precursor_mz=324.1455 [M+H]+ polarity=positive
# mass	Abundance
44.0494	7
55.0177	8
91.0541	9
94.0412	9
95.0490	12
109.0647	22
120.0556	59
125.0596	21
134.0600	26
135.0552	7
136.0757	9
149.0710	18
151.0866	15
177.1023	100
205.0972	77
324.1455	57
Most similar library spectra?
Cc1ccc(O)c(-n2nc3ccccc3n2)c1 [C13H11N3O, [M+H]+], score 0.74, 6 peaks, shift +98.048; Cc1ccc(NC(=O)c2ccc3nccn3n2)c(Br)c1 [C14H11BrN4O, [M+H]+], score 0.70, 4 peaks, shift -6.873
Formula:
C17H17N5O2
Top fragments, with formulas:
205.0972 C11H13N2O2+; 177.1023 C10H13N2O+; 134.0600 C8H8NO+; 120.0556 C6H6N3+; 109.0647 C7H9O+
What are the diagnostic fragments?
91.0541 = benzyl/tropylium
Q: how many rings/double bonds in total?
12
Predicted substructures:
amide; methoxy; benzene ring
Compound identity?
2-(1H-1,2,3-benzotriazol-1-yl)-N'-(3-methoxybenzylidene)propanohydrazide
Proposed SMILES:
COc1cccc(C=NNC(=O)C(C)n2nnc3ccccc32)c1
Instrument:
Orbitrap ID-X
Which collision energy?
stepped or merged NCE 20/30/60
